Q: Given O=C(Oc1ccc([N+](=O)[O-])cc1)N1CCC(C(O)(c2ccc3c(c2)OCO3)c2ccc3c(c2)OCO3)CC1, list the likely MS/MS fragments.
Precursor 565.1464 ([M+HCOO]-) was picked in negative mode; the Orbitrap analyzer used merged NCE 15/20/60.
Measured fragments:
[[44.9978, 45](CHO2-) [108.0214, 6](C6H4O2-) [138.0192, 100](C6H4NO3-) [565.1476, 3]]
